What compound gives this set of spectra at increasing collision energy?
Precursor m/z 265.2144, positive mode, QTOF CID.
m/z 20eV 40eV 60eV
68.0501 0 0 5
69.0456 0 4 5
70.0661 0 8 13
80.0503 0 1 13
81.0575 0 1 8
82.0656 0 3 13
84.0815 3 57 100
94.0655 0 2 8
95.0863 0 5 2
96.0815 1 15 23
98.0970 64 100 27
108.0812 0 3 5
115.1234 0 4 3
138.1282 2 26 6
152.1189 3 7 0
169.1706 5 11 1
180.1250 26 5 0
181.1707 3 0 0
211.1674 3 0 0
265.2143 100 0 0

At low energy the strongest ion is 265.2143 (C13H25N6+), but at high energy 84.0815 (C5H10N+) outgrows it.
PRECURSOR_TYPE:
[M+H]+
Provide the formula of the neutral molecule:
C13H24N6
Tentative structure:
C1CC1CN(C)CC1CCN(Cc2nnn(C)n2)C1
